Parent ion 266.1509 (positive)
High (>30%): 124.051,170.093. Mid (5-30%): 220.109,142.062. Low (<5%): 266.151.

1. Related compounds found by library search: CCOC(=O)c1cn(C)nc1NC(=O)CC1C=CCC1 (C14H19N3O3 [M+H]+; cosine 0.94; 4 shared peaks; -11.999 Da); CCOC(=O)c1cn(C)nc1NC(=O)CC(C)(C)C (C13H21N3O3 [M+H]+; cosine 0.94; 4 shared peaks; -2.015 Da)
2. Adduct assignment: [M+H]+
3. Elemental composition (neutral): C13H19N3O3
4. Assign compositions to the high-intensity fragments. 220.109 C11H14N3O2+; 170.093 C7H12N3O2+; 124.051 C5H6N3O+
5. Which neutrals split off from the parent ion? C2H6O (ethanol) to 220.109
6. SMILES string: CCOC(=O)c1cn(C)nc1NC(=O)CC1CCC1
7. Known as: ethyl 3-(2-cyclobutylacetamido)-1-methyl-1H-pyrazole-4-carboxylate
8. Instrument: Bruker timsTOF Pro 2
9. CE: 20/40/60 eV combined
